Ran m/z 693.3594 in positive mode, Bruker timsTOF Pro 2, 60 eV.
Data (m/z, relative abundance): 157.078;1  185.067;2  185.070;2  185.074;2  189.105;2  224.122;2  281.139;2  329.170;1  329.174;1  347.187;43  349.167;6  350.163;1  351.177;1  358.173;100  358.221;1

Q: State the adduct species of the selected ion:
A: [2M+Na]+
Q: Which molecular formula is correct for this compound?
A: C17H25N3O4
Q: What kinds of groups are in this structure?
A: carboxylic acid, amide, pyrazole
Q: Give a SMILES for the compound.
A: CCn1nc(C)c(C(=O)NCC2CCC3(CC(C(=O)O)C3)O2)c1C
